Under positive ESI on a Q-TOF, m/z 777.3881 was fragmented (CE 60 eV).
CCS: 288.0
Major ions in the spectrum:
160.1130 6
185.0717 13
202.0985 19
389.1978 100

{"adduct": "[2M+H]+", "formula": "C23H24N4O2", "rdbe": "14", "smiles": "Cc1ccc(N2CCCC(NC(=O)c3ccc4nc5n(c4c3)CCC5)C2=O)cc1"}
